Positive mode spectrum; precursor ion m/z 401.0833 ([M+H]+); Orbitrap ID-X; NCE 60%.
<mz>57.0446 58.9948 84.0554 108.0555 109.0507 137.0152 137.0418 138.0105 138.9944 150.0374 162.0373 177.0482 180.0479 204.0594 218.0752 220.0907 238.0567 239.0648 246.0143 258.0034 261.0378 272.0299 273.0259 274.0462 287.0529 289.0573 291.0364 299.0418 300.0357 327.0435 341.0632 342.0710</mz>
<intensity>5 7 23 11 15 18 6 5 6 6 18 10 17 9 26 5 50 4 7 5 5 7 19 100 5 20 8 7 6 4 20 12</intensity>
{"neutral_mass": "400.0761", "formula": "C19H17ClN4O2S", "fragments": "274.0462 C15H13ClNS+; 218.0752 C11H12N3S+; 84.0554 C3H6N3+", "smiles": "Cc1sc2c(c1C)C(c1ccc(Cl)cc1)=NC(CC(=O)O)c1nnc(C)n1-2"}
